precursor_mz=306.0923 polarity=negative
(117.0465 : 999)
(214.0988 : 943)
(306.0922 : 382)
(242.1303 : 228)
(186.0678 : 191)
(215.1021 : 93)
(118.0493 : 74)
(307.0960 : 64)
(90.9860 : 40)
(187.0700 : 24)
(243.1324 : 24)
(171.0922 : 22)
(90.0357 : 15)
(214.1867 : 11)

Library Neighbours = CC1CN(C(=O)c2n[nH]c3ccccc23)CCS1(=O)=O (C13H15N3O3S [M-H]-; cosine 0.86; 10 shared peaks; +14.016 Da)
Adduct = [M-H]-
Formula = C14H17N3O3S
Precursor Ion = C14H16N3O3S-
Fragments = 242.1303 C14H16N3O-; 214.0988 C12H12N3O-; 186.0678 C10H8N3O-; 117.0465 C7H5N2-; 90.9860 C2H3O2S-
Neutral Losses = O2S (sulfur dioxide) to 242.1303
Groups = amide; sulfone; benzene ring; pyrazole
Smiles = CC1(C)CN(C(=O)c2n[nH]c3ccccc23)CCS1(=O)=O
Instrument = Bruker timsTOF Pro 2
Collision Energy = 20/40/60 eV combined
Ccs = 168.8
